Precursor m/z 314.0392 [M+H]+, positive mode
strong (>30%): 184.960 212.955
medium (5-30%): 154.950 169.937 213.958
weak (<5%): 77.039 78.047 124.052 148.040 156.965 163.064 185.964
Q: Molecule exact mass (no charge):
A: 313.0314
Q: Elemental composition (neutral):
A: C13H16BrNO3
Q: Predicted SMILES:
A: O=C(c1cc(OC)ccc1Br)N1CC(OCC)C1
Q: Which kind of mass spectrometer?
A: Bruker timsTOF Pro 2
Q: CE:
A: 40 eV
Q: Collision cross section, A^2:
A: 161.5
